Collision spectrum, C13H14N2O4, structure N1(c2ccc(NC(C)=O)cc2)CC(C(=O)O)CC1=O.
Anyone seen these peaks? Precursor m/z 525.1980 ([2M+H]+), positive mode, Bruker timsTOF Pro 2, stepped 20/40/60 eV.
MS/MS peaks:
163.088 26 C9H11N2O+
221.092 2 C11H13N2O3+
263.103 100 C13H15N2O4+
CCS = 213.3
